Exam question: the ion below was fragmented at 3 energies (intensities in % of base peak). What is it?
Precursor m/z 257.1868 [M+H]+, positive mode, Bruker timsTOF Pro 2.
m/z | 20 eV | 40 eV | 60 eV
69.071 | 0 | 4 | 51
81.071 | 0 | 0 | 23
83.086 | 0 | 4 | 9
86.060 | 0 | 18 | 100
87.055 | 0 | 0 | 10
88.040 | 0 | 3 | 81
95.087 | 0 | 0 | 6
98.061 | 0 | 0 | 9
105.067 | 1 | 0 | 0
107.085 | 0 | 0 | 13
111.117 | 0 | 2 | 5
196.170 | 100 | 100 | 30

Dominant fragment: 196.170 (C12H22NO+) at low energy, 86.060 (C4H8NO+) at high energy.
1. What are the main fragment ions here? 196.170 C12H22NO+; 107.085 C8H11+; 88.040 C3H6NO2+; 87.055 C3H7N2O+; 86.060 C4H8NO+; 81.071 C6H9+; 69.071 C5H9+
2. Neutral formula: C13H24N2O3
3. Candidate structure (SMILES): CC1(C)CCC(CC(=O)NCCOC(N)=O)CC1
4. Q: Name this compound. 2-[2-(4,4-dimethylcyclohexyl)acetamido]ethyl carbamate
